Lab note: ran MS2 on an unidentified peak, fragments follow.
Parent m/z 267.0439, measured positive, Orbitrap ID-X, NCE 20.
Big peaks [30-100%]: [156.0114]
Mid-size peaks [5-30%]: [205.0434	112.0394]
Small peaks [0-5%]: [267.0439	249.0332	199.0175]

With [M+H]+ as the ion type, we get M = 267.0439 - 1.0073 = 266.0366.
Candidate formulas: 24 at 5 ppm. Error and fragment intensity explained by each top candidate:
C9H4F2N6O2 +0.9 ppm, 10%
C11H10N2O4S +1.9 ppm, 100%
C8H11FN2O5S -2.4 ppm, 91%
Taking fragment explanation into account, C11H10N2O4S ranks highest (+1.9 ppm; RDBE 8).
Identify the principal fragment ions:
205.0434 C10H9N2OS+, loss of CH2O3
156.0114 C6H6NO2S+, loss of C5H5NO2
112.0394 C5H6NO2+, loss of C6H5NO2S
Assign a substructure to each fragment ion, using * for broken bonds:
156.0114 *CCc1nc(C(=O)O)cs1
112.0394 *NC(=O)c1ccco1
Structure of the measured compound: 2-{2-[(furan-2-yl)formamido]ethyl}-1,3-thiazole-4-carboxylic acid, C11H10N2O4S, O=C(O)c1csc(CCNC(=O)c2ccco2)n1.
